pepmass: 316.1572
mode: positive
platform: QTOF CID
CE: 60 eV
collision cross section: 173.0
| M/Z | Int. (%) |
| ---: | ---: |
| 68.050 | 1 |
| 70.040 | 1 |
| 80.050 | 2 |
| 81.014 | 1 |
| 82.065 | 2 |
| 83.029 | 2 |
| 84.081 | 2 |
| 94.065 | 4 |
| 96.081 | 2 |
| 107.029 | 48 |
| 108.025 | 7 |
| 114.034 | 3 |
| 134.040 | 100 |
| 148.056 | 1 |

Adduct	[M+H]+
Formula	C16H18FN5O
Smiles	N#Cc1ccc(CN2CCCC(O)(Cn3ccnn3)C2)cc1F
